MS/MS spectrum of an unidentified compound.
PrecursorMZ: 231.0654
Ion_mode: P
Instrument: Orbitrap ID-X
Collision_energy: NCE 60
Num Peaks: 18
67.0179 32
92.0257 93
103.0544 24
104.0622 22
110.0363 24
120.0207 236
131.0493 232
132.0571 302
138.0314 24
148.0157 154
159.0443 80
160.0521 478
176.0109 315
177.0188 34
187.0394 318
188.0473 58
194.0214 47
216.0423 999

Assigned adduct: [M+H]+. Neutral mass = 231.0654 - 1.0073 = 230.0581 Da.
Only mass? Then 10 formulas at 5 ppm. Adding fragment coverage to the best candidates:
C5H12ClFN4O3 -0.3 ppm, 57%
C13H10O4 +0.9 ppm, 99%
C11H12F2OS +1.9 ppm, 65%
C6H10N6O2S -2.0 ppm, 36%
C6H16ClN2O3P -2.5 ppm, 24%
The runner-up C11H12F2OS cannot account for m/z 159.0443, which C13H10O4 explains as C10H7O2+.
We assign C13H10O4, which fits the MS/MS peaks best (+0.9 ppm; RDBE = 9).
Breaking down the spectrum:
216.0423 C12H8O4+, loss of a methyl radical (CH3)
188.0473 C11H8O3+, loss of C2H3O
187.0394 C11H7O3+, loss of C2H4O
159.0443 C10H7O2+, loss of C3H4O2
Biosynthetic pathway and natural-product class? Polyketides; Chromanes; Chromones
Best-documented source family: Apiaceae
Annotated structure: Visnagin (C13H10O4), COc1c2ccoc2cc2oc(C)cc(=O)c12
